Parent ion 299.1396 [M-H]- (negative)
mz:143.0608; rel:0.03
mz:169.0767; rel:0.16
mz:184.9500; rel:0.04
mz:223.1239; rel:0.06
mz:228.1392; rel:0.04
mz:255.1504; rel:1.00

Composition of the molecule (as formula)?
C17H20N2O3
Give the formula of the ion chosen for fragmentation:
C17H19N2O3-
MS2 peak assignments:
255.1504 C16H19N2O-, 223.1239 C15H15N2-, 169.0767 C11H9N2-, 143.0608 C9H7N2-
Annotated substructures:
carboxylic acid, methoxy, benzene ring, pyrazole
Candidate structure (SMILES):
COC1CCC(C(=O)O)(n2cc(-c3ccccc3)cn2)CC1
Instrument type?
Orbitrap ID-X
Energy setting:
NCE 30
